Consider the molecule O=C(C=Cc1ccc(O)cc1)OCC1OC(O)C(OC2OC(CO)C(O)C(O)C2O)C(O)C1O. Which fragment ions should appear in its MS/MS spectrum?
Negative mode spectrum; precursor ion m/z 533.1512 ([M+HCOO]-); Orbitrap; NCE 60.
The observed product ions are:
57.034 | 94 (C3H5O-)
59.013 | 305 (C2H3O2-)
71.014 | 528 (C3H3O2-)
85.029 | 821 (C4H5O2-)
89.024 | 89 (C3H5O3-)
95.014 | 362 (C5H3O2-)
113.024 | 773 (C5H5O3-)
117.035 | 81 (C8H5O-)
119.050 | 593 (C8H7O-)
133.066 | 124 (C9H9O-)
145.029 | 999 (C9H5O2-)
161.061 | 601 (C10H9O2-)
163.040 | 689 (C9H7O3-)
177.056 | 88 (C10H9O3-)
205.050 | 279 (C11H9O4-)
265.072 | 65 (C13H13O6-)
